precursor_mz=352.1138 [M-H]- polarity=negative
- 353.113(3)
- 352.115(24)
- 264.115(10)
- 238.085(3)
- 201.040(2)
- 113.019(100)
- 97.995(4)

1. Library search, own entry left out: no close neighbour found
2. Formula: C19H19N3O2S
3. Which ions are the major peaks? 238.085 C15H12NO2-, 113.019 C4H5N2S-, 97.995 C3H2N2S-
4. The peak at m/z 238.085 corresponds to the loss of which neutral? C4H6N2S
5. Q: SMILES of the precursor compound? CC(Sc1nccn1C)C(=O)Nc1ccc(Oc2ccccc2)cc1
6. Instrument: Bruker timsTOF Pro 2
7. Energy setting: stepped 20/40/60 eV
8. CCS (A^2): 190.1
